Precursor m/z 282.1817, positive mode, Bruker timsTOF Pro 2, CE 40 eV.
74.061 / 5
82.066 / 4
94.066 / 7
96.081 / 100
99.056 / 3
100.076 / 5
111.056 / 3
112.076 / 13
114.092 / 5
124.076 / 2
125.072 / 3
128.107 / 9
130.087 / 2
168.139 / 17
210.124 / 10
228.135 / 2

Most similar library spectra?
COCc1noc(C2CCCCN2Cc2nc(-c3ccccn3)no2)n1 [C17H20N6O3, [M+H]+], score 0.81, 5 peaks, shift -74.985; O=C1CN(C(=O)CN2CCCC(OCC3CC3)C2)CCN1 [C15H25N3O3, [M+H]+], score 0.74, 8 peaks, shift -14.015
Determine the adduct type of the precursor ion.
[M+H]+
Assigned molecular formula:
C14H23N3O3
Structural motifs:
alcohol; tertiary amine; pyrrolidine; pyrazole
Propose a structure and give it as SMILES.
C(COC1CCC1)N1CC(O)C(Oc2cnn(C)c2)C1
